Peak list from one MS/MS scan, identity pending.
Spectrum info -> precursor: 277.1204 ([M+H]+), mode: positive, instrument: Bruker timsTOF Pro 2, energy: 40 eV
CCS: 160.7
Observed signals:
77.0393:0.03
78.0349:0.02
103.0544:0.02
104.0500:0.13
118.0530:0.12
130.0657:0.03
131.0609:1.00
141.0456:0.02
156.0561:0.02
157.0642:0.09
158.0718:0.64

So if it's [M+H]+, the molecule itself is 277.1204 - 1.0073 = 276.1131 Da.
Formula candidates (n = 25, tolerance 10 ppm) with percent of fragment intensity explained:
C12H13FN6O -1.3 ppm, 99%
C15H12N6 +2.8 ppm, 99%
C14H17ClN4 -3.8 ppm, 99%
C12H16N6S -9.4 ppm, 99%
Result: C15H12N6 (+2.8 ppm, RDBE 13). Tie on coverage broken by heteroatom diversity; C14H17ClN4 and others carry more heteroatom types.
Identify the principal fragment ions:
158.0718 C9H8N3+, loss of C6H5N3
157.0642 C9H7N3+, loss of C6H6N3
Fragmentation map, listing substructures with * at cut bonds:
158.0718 *Cc1cccnc1-n1cccn1
157.0642 *Cc1cccnc1-n1cccn1
The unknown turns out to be 2-({[2-(1H-pyrazol-1-yl)pyridin-3-yl]methyl}amino)pyridine-3-carbonitrile; its formula is C15H12N6 and its SMILES is N#Cc1cccnc1NCc1cccnc1-n1cccn1.
